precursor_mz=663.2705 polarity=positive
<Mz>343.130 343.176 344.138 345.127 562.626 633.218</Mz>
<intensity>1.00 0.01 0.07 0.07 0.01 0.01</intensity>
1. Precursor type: [2M+Na]+
2. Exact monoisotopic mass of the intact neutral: 320.1404
3. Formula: C16H21ClN4O
4. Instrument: Bruker timsTOF Pro 2
5. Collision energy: 40 eV
6. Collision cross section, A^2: 207.3
